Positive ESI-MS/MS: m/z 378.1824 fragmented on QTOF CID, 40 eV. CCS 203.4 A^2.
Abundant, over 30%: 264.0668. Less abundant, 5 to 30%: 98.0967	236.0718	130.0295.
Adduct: [M+H]+
Formula: C22H23N3O3
Groups: amide; imide; tertiary amine; benzene ring; piperidine
Smiles: CN1CCC(NC(=O)c2ccc(CN3C(=O)c4ccccc4C3=O)cc2)CC1
Name: 4-[(1,3-dioxo-2,3-dihydro-1H-isoindol-2-yl)methyl]-N-(1-methylpiperidin-4-yl)benzamide
